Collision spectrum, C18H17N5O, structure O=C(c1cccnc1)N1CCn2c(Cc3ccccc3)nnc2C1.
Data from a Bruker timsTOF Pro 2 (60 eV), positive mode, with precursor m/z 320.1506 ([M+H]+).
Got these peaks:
LARGE (> 30 %):
78.035	106.030
MEDIUM (5–30 %):
91.055
